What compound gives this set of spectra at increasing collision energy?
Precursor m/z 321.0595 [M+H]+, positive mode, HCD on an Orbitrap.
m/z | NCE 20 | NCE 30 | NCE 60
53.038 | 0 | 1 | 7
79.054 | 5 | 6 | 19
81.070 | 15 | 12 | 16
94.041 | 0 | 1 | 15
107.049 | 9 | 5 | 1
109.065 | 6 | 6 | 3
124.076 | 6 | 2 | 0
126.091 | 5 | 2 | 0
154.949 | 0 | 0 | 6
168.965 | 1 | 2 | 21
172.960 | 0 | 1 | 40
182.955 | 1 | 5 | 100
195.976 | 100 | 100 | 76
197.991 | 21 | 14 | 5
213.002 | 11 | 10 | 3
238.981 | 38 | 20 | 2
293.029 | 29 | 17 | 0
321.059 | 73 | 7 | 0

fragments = 293.029 C13H14BrN2O+; 238.981 C9H8BrN2O+; 213.002 C8H10BrN2+; 197.991 C8H9BrN+; 195.976 C8H7BrN+; 94.041 C6H6O+; 81.070 C6H9+; 79.054 C6H7+
formula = C15H17BrN2O
smiles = CC(=NNC(=O)C1CC12CCC2)c1ccc(Br)cc1
